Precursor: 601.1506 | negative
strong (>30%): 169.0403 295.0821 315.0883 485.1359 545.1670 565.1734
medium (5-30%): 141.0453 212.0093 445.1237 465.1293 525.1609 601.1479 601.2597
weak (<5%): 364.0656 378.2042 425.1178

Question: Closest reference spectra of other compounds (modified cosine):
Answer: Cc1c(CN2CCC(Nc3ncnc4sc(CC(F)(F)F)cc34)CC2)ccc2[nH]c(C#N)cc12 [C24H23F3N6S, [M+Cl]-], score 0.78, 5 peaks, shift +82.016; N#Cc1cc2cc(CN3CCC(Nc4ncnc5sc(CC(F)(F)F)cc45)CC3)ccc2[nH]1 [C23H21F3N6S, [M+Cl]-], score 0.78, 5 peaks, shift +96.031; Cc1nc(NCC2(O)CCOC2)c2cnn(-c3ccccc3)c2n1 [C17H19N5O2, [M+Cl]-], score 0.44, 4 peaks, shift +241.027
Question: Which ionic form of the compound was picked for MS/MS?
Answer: [M+Cl]-
Question: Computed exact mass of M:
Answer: 566.1824
Question: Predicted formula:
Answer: C27H25F3N8OS
Question: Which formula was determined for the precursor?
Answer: C27H25ClF3N8OS-
Question: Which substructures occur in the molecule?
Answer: phenol, tertiary amine, nitrile, benzene ring, indole, piperidine, thiophene
Question: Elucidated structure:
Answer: N#Cc1cc2cc(CN3CCC(Nc4ncnc5sc(CC(F)(F)F)cc45)CC3)c(O)cc2n1Cc1cn[nH]c1
Question: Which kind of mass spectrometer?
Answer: Orbitrap ID-X
Question: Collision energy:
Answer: NCE 15/20/60 merged
